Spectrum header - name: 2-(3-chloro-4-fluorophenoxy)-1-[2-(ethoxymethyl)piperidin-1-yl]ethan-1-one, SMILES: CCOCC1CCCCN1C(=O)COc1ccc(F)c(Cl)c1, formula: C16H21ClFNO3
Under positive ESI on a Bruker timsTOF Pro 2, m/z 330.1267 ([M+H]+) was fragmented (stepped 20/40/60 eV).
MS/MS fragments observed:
above 30% of base peak: 82.065,97.089,139.100,284.085. 5-30%: 96.081,111.105,128.991,138.092,159.001,330.127. below 5%: 68.049,69.057,95.029,124.076,126.092.
